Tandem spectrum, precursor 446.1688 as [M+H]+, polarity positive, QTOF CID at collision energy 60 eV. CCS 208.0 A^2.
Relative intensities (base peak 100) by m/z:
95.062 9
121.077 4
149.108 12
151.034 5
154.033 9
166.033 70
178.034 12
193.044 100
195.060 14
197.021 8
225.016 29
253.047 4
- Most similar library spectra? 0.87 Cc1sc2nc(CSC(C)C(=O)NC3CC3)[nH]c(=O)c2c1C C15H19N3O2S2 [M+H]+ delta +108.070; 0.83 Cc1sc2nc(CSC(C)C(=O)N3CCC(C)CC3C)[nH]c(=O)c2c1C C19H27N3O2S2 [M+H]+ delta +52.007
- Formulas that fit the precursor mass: C19H28ClN3O7 (-0.1 ppm), C22H33Cl2NO2S (+1.4 ppm), C21H27N5O2S2 (+2.0 ppm), C19H26F6NO2P (+2.2 ppm); 200 CHNOPSFCl formulas within 10 ppm
- What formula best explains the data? C21H27N5O2S2
- Formula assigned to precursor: C21H28N5O2S2+
- Give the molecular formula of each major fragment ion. 225.016 C9H9N2OS2+, 197.021 C8H9N2S2+, 195.060 C9H11N2OS+, 193.044 C9H9N2OS+, 178.034 C9H8NOS+, 151.034 C7H7N2S+, 149.108 C9H13N2+, 121.077 C7H9N2+
- Assign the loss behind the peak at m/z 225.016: C12H19N3O
- Structure, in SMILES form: Cc1sc2nc(CSC(C)C(=O)N3CCCCC3c3cnn(C)c3)[nH]c(=O)c2c1C
